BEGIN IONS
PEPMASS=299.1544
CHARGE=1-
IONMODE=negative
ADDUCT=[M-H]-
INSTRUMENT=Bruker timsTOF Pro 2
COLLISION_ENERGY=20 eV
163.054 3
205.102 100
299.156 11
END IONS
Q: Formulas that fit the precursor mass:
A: C13H24N4O2S (-1.1 ppm), C13H21F5N2 (-2.7 ppm), C15H25ClN2O2 (+4.1 ppm), C18H21FN2O (-7.0 ppm), C9H24N4O7 (-9.4 ppm); 21 CHNOPSFCl formulas within 10 ppm
Q: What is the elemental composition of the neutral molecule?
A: C13H24N4O2S
Q: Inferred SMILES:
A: CCCS(=O)(=O)NC1CCN(Cc2c[nH]nc2C)CC1
